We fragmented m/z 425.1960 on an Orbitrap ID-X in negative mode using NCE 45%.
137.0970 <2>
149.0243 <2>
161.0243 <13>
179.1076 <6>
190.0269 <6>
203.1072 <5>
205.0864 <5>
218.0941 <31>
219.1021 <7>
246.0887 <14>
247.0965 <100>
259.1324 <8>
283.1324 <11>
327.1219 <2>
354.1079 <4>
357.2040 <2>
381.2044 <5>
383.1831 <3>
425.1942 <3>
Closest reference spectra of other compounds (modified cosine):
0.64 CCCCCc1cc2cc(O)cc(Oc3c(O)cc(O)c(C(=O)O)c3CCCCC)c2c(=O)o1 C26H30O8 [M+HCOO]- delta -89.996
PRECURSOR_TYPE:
[M-H]-
Monoisotopic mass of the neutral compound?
426.2042
Formulas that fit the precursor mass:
C25H30O6 (-2.3 ppm), C21H32ClFN4S (+2.9 ppm), C21H31F5OS (+4.0 ppm); 64 CHNOPSFCl formulas within 5 ppm
What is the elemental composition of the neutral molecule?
C25H30O6
Top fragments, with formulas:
247.0965 C14H15O4-, 246.0887 C14H14O4-, 218.0941 C13H14O3-
Compound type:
Phenylpropanoids and polyketides > Isocoumarins and derivatives
What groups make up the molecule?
phenol; benzene ring
Q: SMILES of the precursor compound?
CCCCCc1cc2cc(O)cc(Oc3c(O)cc(O)cc3CCCCC)c2c(=O)o1
